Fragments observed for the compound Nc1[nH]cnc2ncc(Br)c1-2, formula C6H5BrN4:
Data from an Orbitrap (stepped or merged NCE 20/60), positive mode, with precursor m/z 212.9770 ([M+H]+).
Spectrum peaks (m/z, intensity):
{107.0475, 167}|{117.0319, 127} = C6H3N3+|{134.0584, 422} = C6H6N4+|{195.9503, 67} = C6H3BrN3+|{212.9770, 999} = C6H6BrN4+
